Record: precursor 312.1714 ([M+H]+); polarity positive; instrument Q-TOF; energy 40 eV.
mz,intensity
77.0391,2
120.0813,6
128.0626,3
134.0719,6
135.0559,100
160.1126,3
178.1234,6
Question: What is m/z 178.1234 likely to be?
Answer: C11H16NO+
Question: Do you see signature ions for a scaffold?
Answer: 77.0391 = phenyl
Question: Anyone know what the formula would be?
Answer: C18H21N3O2
Question: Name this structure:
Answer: 4-{1H,4H,5H,6H-cyclopenta[c]pyrazole-3-carbonyl}-5-methyl-2-phenylmorpholine
Question: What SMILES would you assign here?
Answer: C1OC(c2ccccc2)CN(C(=O)c2n[nH]c3c2CCC3)C1C
